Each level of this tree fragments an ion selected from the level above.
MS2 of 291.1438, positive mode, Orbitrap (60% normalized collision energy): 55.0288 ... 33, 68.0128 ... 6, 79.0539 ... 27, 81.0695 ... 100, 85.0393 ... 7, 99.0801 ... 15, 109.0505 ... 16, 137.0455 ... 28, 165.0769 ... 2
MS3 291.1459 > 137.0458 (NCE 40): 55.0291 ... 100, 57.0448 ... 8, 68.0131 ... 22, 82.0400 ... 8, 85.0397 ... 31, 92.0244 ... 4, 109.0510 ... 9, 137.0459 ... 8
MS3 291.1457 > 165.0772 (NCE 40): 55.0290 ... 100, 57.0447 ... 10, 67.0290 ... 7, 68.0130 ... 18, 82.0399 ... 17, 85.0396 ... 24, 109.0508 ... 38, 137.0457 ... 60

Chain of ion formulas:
C14H19N4O3+ -(C9H14O2)-> C5H5N4O+
C14H19N4O3+ -(C7H10O2)-> C7H9N4O+
{"adduct": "[M+H]+", "formula": "C14H18N4O3", "smiles": "c1(OCC)cnc(-c2noc(C3(O)CCCCC3)n2)cn1"}
